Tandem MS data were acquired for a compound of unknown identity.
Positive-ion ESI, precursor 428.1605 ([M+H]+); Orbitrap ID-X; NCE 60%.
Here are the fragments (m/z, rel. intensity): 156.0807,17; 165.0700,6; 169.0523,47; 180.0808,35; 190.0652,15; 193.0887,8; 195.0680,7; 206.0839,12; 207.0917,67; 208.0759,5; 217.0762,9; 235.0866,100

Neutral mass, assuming [M+H]+: 428.1605 - 1.0073 = 427.1532 Da.
The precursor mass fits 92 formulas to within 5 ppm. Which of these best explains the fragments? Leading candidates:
C25H21N3O4 0.0 ppm, 100%
C23H23F2N3OS +0.5 ppm, 100%
C18H21N9O2S -1.6 ppm, 100%
C12H20F3N9O5 -1.7 ppm, 91%
C20H22ClN7O2 +2.0 ppm, 100%
Candidate C25H21N3O4 preferred (0.0 ppm, RDBE 17); candidates such as C18H21N9O2S achieve the same coverage only with more heteroatom kinds.
Breaking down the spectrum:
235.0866 C15H11N2O+, loss of C10H11NO3
217.0762 C15H9N2+, loss of C10H13NO4
207.0917 C14H11N2+, loss of C11H11NO4
206.0839 C14H10N2+, loss of C11H12NO4
169.0523 C11H7NO+, loss of C14H15N2O3
Pieces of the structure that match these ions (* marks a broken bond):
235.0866 *Cn1nc(-c2cccc3ccccc23)ccc1=O
The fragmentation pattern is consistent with O=C(Cn1nc(-c2cccc3ccccc23)ccc1=O)NC(Cc1ccccc1)C(=O)O, formula C25H21N3O4.
